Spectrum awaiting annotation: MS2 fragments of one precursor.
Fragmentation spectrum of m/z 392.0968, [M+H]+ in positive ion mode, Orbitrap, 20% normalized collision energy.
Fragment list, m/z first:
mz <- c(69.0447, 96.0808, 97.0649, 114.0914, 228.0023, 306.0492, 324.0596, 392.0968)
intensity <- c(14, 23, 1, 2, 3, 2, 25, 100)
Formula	C18H22BrN3O2
Smiles	O=C(CCc1cccc(Br)c1)NC1CC(Cn2ccnc2)CC1O
